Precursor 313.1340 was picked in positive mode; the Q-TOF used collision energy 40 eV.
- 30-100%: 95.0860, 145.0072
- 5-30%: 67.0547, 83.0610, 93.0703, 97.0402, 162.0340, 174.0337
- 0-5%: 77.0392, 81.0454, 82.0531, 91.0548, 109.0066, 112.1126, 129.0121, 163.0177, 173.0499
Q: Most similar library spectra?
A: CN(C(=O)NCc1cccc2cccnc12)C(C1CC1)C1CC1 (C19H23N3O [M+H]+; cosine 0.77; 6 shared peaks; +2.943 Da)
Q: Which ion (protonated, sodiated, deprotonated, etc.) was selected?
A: [M+H-H2O]+
Q: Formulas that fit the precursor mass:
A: C13H22N4O4S (+3.4 ppm), C11H25ClFN4O2P (-4.5 ppm), C14H23FN4S2 (+7.5 ppm); 58 CHNOPSFCl formulas within 10 ppm
Q: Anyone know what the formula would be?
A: C13H22N4O4S
Q: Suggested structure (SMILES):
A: Cn1cc(S(=O)(=O)NCC(=O)NCC2(O)CCCCC2)cn1
